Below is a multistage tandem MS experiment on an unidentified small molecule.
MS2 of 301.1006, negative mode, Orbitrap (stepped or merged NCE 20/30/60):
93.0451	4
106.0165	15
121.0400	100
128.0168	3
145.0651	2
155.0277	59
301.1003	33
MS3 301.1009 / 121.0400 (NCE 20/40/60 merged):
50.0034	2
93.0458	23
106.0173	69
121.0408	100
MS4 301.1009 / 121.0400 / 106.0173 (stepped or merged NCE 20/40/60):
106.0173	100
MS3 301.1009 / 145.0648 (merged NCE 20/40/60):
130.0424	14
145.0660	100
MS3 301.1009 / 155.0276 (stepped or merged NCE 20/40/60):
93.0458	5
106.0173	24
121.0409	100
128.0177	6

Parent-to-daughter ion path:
C16H17N2O2S-, minus C6H8N2OS gives C10H9O-
C16H17N2O2S-, minus C10H10O gives C6H7N2OS-
How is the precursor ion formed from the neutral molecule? [M-H]-
Composition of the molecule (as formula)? C16H18N2O2S
Molecular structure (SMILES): CNC(=O)c1ccsc1NC(=O)Cc1ccc(C)cc1C
